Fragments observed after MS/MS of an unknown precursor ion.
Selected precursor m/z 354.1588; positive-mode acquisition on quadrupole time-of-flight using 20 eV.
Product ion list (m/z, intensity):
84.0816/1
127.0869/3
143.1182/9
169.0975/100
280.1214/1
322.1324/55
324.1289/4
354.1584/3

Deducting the [M+H]+ adduct from the precursor gives 354.1588 - 1.0073 = 353.1515 Da.
Taking C17H24ClN3O3 from the 54 candidates at 10 ppm (+2.6 ppm error, RDBE 7).
Assigned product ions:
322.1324 C16H21ClN3O2+, loss of methanol (CH4O)
169.0975 C8H13N2O2+, loss of C9H12ClNO
143.1182 C7H15N2O+, loss of C10H10ClNO2
127.0869 C6H11N2O+, loss of C11H14ClNO2
Which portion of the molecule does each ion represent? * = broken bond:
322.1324 *C(CNC(=O)N1CCCC(NC(C)=O)C1)c1ccc(Cl)cc1
169.0975 *C(=O)N1CCCC(NC(C)=O)C1
143.1182 *N1CCCC(NC(C)=O)C1
The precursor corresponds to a C17H24ClN3O3 species with structure COC(CNC(=O)N1CCCC(NC(C)=O)C1)c1ccc(Cl)cc1.
